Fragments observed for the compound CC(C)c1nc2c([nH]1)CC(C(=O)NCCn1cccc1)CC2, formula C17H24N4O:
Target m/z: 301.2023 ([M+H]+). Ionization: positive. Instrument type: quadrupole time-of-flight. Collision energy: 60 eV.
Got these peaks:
67.0548 243 C5H7+
77.0391 366 C6H5+
94.0656 999 C6H8N+
98.0605 375 C5H8NO+
121.0764 397 C7H9N2+
122.0838 259 C7H10N2+
137.1076 329 C8H13N2+
145.0766 153 C9H9N2+
147.0920 854 C9H11N2+
148.0991 509 C9H12N2+
161.1075 167 C10H13N2+
163.1233 829 C10H15N2+
CCS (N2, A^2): 171.6
